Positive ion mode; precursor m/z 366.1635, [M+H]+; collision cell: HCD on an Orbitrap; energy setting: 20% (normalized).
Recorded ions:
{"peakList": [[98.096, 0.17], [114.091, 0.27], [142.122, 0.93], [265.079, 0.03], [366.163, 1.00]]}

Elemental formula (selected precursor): C21H24N3OS+. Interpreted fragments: 142.122 C8H16NO+, 114.091 C6H12NO+, 98.096 C6H12N+. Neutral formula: C21H23N3OS. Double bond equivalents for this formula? 12. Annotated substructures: alcohol; tertiary amine; aniline nitrogen; nitrile; benzene ring; piperidine. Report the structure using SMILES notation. N#Cc1ccc2c(c1)N(CCCN1CCC(O)CC1)c1ccccc1S2. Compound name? periciazine.
